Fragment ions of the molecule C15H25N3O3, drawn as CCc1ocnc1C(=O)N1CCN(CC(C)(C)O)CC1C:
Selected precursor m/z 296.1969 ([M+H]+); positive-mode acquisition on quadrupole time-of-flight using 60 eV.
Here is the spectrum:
mass: 68.0137 I: 118
mass: 68.0501 I: 29
mass: 78.0346 I: 21
mass: 82.0658 I: 22
mass: 94.0656 I: 22
mass: 95.0609 I: 20
mass: 98.0972 I: 27
mass: 108.0449 I: 30
mass: 111.0919 I: 28
mass: 123.0556 I: 623
mass: 124.0396 I: 999
mass: 167.0818 I: 40
Ion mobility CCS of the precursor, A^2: 173.7
